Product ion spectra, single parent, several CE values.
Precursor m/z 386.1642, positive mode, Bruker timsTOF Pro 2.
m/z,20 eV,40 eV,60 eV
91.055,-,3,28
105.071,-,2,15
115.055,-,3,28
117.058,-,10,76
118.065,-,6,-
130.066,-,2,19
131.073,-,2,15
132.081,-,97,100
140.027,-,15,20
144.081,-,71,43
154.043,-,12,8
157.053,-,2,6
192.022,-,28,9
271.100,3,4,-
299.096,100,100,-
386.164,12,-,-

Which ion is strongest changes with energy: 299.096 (C17H16ClN2O+) at the low end, 132.081 (C9H10N+) at the high end.
- Adduct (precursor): [M+H]+
- Major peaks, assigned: 299.096 C17H16ClN2O+; 192.022 C10H7ClNO+; 154.043 C8H9ClN+; 144.081 C10H10N+; 140.027 C7H7ClN+; 132.081 C9H10N+; 131.073 C9H9N+; 130.066 C9H8N+
- Assigned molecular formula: C21H24ClN3O2
- What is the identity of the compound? 1-(3-chlorophenyl)-3-({2-[(morpholin-4-yl)methyl]phenyl}amino)pyrrolidin-2-one
- Structure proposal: O=C1C(Nc2ccccc2CN2CCOCC2)CCN1c1cccc(Cl)c1
